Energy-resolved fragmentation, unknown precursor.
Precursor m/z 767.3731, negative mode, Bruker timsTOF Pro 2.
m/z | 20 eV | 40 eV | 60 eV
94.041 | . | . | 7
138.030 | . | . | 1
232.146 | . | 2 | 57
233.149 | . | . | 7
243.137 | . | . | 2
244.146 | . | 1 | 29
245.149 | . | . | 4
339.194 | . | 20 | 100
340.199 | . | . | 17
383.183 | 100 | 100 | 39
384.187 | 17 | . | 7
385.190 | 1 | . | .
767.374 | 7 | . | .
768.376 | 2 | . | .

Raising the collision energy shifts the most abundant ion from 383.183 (C19H23N6O3-) to 339.194 (C18H23N6O-).
{"adduct": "[2M-H]-", "formula": "C19H24N6O3", "smiles": "O=C(O)c1cnc(N2CCCC(c3n[nH]cc3NC(=O)C3CCCC3)C2)cn1", "name": "5-[3-(4-cyclopentaneamido-1H-pyrazol-3-yl)piperidin-1-yl]pyrazine-2-carboxylic acid"}
